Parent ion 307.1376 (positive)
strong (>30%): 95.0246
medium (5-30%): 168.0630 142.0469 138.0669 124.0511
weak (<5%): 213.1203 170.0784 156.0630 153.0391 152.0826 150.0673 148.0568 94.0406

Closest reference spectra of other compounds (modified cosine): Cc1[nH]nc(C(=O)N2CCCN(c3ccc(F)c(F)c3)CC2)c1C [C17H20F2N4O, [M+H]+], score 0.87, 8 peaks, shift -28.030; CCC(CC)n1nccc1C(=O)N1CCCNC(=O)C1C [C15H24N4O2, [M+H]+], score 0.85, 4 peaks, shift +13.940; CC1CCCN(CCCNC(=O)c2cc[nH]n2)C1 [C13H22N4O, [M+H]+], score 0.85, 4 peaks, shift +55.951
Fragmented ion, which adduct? [M+H]+
Which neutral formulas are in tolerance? C14H21ClF2N2O (-2.4 ppm), C15H16F2N4O (+3.6 ppm), C10H22F3N2O3P (-5.5 ppm), C11H23N4O2PS (+7.8 ppm), C10H16F6N4 (+7.9 ppm); 33 CHNOPSFCl formulas within 10 ppm
Q: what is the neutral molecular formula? C15H16F2N4O
Give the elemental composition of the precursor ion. C15H17F2N4O+
What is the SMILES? O=C(c1cc[nH]n1)N1CCCN(c2ccc(F)c(F)c2)CC1
What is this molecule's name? 1-(3,4-difluorophenyl)-4-(1H-pyrazole-3-carbonyl)-1,4-diazepane
Instrument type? Bruker timsTOF Pro 2
Energy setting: 40 eV
Collision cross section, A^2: 165.2
